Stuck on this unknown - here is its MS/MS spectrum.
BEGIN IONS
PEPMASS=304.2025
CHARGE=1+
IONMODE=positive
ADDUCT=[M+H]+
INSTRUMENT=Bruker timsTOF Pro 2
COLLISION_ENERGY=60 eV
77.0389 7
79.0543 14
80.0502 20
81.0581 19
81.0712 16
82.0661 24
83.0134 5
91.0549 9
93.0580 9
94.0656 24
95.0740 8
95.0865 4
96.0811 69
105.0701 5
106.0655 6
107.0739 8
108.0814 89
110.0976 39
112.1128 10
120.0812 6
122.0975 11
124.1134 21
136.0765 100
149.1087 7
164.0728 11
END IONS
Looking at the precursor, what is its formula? C17H26N3O2+. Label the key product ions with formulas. 136.0765 C8H10NO+; 110.0976 C7H12N+; 108.0814 C7H10N+; 96.0811 C6H10N+; 82.0661 C5H8N+. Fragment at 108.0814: C7H10N+. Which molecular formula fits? C17H25N3O2. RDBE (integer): 7. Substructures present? amide, tertiary amine, pyrrolidine. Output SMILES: Cc1nc(CC2CC2)oc1C(=O)N1CCC2(CCN(C)C2)C1.
